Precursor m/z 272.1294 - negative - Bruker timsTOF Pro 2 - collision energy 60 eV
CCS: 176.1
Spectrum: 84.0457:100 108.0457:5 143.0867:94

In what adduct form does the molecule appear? [M-H]-
Which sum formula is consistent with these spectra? C16H19NO3
Structure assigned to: 2-[(2,6-dimethyl-2,3-dihydro-1H-inden-1-yl)carbamoyl]cyclopropane-1-carboxylic acid
Proposed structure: c1cc(C)cc2c1CC(C)C2NC(=O)C1CC1C(=O)O
